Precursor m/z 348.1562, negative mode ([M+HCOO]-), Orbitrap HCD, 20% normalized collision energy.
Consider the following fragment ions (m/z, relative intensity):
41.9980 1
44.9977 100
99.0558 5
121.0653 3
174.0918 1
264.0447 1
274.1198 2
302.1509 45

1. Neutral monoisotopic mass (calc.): 303.1583
2. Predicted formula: C16H21N3O3
3. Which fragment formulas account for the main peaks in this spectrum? 302.1509 C16H20N3O3-; 99.0558 C4H7N2O-
4. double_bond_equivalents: 8
5. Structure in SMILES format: CCc1cccc2c1OCCC2NC(=O)N1CCNC(=O)C1
